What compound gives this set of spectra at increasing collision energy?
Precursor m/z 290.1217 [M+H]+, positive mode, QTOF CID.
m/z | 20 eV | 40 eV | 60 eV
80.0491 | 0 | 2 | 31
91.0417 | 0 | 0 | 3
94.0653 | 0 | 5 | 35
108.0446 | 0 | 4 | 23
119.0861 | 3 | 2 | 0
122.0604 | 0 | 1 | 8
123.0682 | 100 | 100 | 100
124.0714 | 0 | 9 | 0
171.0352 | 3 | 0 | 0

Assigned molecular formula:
C16H19NO2S
Structure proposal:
Cc1cc(C)cc(CS(=O)Cc2ccn(C)c(=O)c2)c1
Identified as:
4-{[(3,5-dimethylphenyl)methanesulfinyl]methyl}-1-methyl-1,2-dihydropyridin-2-one
